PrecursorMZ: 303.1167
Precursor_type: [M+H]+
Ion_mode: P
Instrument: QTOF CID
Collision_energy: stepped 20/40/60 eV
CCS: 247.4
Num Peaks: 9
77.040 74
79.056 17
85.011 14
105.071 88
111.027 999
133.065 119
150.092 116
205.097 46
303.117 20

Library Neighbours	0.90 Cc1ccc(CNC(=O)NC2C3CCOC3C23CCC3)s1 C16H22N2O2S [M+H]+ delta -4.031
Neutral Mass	302.1089
Formula	C16H18N2O2S
Precursor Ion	C16H19N2O2S+
Fragments	150.092 C9H12NO+, 133.065 C9H9O+, 111.027 C6H7S+
Smiles	Cc1ccsc1CNC(=O)NC1COc2ccccc2C1
